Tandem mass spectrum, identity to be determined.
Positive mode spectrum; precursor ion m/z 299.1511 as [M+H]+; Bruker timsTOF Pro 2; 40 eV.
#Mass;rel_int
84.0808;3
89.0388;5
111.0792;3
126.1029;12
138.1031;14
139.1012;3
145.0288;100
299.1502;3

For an [M+H]+ ion, the uncharged species has mass 299.1511 - 1.0073 = 298.1438 Da.
28 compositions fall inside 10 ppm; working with C16H18N4O2 (+2.8 ppm; RDBE 10).
What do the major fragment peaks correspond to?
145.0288 C9H5O2+, loss of C7H14N4
138.1031 C7H12N3+, loss of C9H7NO2
126.1029 C6H12N3+, loss of C10H7NO2
89.0388 C7H5+, loss of C9H14N4O2
For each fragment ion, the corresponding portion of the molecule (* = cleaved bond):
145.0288 *C(=O)c1coc2ccccc12
138.1031 *Cc1nnc(C(C)C)n1C
126.1029 *c1nnc(C(C)C)n1C
What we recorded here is N-{[4-methyl-5-(propan-2-yl)-4H-1,2,4-triazol-3-yl]methyl}-1-benzofuran-3-carboxamide, with formula C16H18N4O2 and SMILES CC(C)c1nnc(CNC(=O)c2coc3ccccc23)n1C.
